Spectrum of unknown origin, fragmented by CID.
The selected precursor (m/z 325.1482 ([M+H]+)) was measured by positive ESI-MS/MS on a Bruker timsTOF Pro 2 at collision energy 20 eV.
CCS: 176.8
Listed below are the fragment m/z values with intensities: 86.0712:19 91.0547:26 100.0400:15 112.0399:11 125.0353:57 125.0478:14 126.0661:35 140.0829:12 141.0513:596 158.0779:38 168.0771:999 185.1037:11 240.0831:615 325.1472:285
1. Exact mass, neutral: 324.1398
2. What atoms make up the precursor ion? C15H19F2N4O2+
3. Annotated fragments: 168.0771 C7H10N3O2+, 158.0779 C8H10F2N+, 141.0513 C8H7F2+, 126.0661 C5H8N3O+, 125.0353 C5H5N2O2+
4. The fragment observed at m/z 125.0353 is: C5H5N2O2+
5. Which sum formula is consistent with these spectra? C15H18F2N4O2
6. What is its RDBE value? 8
7. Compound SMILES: CN(C)c1noc(CCC(=O)NC(c2ccccc2)C(F)F)n1
